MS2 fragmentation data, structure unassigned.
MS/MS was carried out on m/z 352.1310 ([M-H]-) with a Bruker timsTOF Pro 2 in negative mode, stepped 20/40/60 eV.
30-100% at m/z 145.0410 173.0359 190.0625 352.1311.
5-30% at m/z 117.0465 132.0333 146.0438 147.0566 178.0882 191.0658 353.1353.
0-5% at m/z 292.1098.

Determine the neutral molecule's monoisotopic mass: 353.1376. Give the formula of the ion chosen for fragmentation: C19H18N3O4-. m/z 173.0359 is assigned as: C9H5N2O2-. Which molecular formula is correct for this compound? C19H19N3O4. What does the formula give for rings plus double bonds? 12. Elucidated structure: Cc1ccccc1C(CC(=O)O)NC(=O)Cn1c(=O)[nH]c2ccccc21. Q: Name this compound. 3-(2-methylphenyl)-3-[2-(2-oxo-2,3-dihydro-1H-1,3-benzodiazol-1-yl)acetamido]propanoic acid.
